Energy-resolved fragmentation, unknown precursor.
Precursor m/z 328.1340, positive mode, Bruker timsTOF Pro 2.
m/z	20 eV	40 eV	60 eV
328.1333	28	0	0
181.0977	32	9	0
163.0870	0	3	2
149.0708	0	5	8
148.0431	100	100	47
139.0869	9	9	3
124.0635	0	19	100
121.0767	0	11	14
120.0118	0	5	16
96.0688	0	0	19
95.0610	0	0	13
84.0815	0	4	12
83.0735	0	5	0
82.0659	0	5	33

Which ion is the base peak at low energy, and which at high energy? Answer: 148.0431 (C5H10NO2S+) and 124.0635 (C6H8N2O+), respectively.
Q: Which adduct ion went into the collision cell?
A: [M+H]+
Q: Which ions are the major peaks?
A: 181.0977 C9H13N2O2+; 148.0431 C5H10NO2S+; 124.0635 C6H8N2O+; 121.0767 C7H9N2+; 120.0118 C3H6NO2S+; 96.0688 C5H8N2+; 95.0610 C5H7N2+; 84.0815 C5H10N+
Q: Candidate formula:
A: C14H21N3O4S
Q: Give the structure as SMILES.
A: COc1ncc(C)cc1NC(=O)CC1CS(=O)(=O)CCN1C
